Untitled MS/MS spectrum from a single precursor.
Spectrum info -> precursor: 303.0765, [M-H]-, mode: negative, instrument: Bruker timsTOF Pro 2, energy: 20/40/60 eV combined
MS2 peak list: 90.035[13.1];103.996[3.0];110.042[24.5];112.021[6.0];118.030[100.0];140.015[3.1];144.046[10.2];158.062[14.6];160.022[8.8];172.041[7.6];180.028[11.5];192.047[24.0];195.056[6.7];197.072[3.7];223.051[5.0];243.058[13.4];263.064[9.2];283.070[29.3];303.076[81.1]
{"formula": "C13H12F4N2O2", "smiles": "O=C(Nc1ccccc1F)C1CC(=O)N(CC(F)(F)F)C1", "name": "N-(2-fluorophenyl)-5-oxo-1-(2,2,2-trifluoroethyl)pyrrolidine-3-carboxamide"}
